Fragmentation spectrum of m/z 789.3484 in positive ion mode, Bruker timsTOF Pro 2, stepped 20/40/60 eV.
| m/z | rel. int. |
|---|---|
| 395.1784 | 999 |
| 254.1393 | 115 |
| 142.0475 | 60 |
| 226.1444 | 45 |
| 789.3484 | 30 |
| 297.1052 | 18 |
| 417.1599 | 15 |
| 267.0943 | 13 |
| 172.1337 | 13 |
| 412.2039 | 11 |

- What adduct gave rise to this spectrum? [2M+H]+
- Formula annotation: C20H24F2N2O4
- Structural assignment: O=C(C1CC(=O)N(c2c(F)cccc2F)C1)N1CCOCC2(CCOCC2)C1
